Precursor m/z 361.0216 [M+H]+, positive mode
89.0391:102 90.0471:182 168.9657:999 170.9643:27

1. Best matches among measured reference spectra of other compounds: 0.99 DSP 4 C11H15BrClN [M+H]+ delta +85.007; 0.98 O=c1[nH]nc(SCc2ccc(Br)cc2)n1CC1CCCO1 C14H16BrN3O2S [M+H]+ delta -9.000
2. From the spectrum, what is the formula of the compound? C13H17BrN2O3S
3. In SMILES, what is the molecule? NC1CCN(C(=O)CS(=O)(=O)Cc2ccc(Br)cc2)C1
4. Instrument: Bruker timsTOF Pro 2
5. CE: 60 eV
6. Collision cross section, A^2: 171.6
